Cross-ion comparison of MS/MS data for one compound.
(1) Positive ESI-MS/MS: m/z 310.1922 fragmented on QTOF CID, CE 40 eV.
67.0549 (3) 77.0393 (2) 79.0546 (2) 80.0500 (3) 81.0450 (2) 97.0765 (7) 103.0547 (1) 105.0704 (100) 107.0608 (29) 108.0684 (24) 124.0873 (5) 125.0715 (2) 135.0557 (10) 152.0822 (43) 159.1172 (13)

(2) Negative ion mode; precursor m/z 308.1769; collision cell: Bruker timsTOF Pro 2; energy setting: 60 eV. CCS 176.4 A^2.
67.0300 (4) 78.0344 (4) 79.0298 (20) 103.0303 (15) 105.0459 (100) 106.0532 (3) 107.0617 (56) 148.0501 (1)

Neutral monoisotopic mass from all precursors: 309.1849 from 310.1922 as [M+H]+; 309.1842 from 308.1769 as [M-H]-.
Give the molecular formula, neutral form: C19H23N3O
Label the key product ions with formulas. from the [M-H]- precursor, 107.0617 C6H7N2-; 105.0459 C6H5N2-; 103.0303 C6H3N2-; 79.0298 C4H3N2-; 78.0344 C5H4N-
Give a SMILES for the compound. Cc1cccc(C2(NC(=O)C(C)c3cncnc3)CCCC2)c1
